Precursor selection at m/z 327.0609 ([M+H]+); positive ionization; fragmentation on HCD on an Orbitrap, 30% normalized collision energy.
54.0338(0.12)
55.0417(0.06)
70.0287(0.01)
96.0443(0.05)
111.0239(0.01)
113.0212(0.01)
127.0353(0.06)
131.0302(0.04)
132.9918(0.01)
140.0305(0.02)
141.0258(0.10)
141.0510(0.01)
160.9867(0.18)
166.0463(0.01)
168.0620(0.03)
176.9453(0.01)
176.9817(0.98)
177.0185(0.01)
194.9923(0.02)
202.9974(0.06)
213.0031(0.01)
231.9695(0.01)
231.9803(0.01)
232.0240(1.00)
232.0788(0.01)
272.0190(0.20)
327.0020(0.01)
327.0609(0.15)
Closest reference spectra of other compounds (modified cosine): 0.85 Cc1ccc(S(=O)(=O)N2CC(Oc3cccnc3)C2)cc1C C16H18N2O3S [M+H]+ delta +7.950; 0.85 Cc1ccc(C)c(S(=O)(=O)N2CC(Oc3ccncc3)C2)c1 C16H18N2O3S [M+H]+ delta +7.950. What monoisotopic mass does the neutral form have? 326.0537. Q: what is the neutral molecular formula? C14H12F2N2O3S. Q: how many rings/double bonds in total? 9. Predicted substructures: sulfonamide, benzene ring, pyridine, aryl fluoride. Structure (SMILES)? O=S(=O)(c1cc(F)cc(F)c1)N1CC(Oc2ccncc2)C1.
